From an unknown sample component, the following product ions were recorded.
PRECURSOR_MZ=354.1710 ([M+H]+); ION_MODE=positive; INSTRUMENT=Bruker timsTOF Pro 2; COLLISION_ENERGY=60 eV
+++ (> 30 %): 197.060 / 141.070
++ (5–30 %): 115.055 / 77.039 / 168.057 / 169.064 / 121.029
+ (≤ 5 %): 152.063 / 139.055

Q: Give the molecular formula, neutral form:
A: C21H23NO4
Q: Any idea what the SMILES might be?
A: CCOC(=O)C1CCN(C(=O)c2ccccc2Oc2ccccc2)CC1
